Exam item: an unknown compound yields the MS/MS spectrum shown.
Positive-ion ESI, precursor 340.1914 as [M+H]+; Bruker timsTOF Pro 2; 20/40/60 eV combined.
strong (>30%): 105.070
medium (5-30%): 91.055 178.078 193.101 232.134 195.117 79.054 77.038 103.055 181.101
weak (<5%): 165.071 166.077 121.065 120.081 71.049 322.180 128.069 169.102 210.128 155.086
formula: C21H25NO3
smiles: O=C(CC1CCCO1)NCc1cccc(COCc2ccccc2)c1
